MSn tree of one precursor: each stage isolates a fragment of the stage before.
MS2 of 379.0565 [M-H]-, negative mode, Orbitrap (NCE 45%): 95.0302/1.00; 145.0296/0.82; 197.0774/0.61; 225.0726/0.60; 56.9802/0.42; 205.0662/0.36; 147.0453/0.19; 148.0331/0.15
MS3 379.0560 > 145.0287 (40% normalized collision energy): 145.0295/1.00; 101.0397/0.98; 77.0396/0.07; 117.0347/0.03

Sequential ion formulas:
C20H12FN2O3S- -(C11H7FN2OS)-> C9H5O2-
Molecular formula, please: C20H13FN2O3S. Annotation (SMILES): O=C1C(=O)C(=C(O)c2ccccc2)C(c2ccccc2F)N1c1nccs1.
